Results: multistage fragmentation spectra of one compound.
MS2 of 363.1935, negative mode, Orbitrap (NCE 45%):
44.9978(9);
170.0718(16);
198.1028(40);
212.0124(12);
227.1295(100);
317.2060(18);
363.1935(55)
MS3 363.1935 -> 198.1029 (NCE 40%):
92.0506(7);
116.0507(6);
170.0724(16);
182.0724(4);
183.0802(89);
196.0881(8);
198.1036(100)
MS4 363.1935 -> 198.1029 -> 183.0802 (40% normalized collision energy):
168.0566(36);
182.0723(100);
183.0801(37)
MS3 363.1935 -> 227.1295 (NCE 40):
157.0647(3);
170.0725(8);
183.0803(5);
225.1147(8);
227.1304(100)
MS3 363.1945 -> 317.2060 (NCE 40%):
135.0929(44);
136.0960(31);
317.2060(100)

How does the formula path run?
C20H23N6O- -(C8H11N3O)-> C12H12N3- -(CH3)-> C11H9N3-
C20H23N6O- -(C7H8N2O)-> C13H15N4-
ADDUCT	[M-H]-
FORMULA	C20H24N6O
SMILES	CC(C)(C(=O)N1CCC(c2nc(-c3ccccc3)n[nH]2)CC1)c1cnc[nH]1
